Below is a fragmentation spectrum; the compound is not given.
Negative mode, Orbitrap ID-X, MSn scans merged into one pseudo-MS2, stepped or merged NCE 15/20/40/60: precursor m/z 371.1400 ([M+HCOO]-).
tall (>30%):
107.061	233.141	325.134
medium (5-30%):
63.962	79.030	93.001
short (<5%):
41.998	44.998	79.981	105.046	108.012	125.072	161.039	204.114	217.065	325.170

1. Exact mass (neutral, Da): 326.1413
2. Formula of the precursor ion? C15H23N4O5S-
3. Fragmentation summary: 325.134 C14H21N4O3S-; 233.141 C12H17N4O-; 107.061 C6H7N2-
4. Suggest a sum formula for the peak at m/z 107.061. C6H7N2-
5. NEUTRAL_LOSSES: CH2O2 (formic acid from the adduct) to 325.134
6. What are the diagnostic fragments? 41.998 = cyanate
7. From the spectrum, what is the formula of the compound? C14H22N4O3S
8. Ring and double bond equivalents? 6
9. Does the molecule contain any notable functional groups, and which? amide; sulfonamide; piperidine; pyrimidine
10. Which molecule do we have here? N-[1-(ethanesulfonyl)piperidin-4-yl]-4-ethylpyrimidine-5-carboxamide
11. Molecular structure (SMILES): CCc1ncncc1C(=O)NC1CCN(S(=O)(=O)CC)CC1
